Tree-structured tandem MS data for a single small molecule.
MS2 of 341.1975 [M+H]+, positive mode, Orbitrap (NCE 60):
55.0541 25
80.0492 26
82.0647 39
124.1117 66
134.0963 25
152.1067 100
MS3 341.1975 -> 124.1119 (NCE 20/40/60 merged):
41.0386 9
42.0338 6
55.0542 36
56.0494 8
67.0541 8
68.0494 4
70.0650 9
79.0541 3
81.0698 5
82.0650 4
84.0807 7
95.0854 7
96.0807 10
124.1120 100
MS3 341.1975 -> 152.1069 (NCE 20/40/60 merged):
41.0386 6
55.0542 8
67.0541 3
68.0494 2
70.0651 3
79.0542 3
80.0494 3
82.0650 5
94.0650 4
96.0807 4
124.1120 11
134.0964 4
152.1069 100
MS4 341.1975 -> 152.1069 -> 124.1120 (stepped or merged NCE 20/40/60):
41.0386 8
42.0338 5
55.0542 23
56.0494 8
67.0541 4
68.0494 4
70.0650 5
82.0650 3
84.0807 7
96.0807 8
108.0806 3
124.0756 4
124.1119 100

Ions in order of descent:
C19H25N4O2+ -(C11H11N3O2)-> C8H14N+
C19H25N4O2+ -(C10H11N3O)-> C9H14NO+ -(CO)-> C8H14N+
Assigned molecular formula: C19H24N4O2
Any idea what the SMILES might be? [nH]1c(C(=O)NC)cc2cc(NC(=O)C3CCN(C4CC4)CC3)ccc12
